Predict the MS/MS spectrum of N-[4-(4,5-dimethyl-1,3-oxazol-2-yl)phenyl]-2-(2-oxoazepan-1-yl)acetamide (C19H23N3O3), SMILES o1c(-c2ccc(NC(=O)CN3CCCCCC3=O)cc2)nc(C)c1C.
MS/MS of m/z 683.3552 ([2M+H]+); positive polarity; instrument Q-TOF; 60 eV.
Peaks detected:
m/z: 98.096 Int.: 23 = C6H12N+; m/z: 126.091 Int.: 100 = C7H12NO+; m/z: 154.087 Int.: 79 = C8H12NO2+; m/z: 169.078 Int.: 15; m/z: 189.103 Int.: 3 = C11H13N2O+; m/z: 195.058 Int.: 5
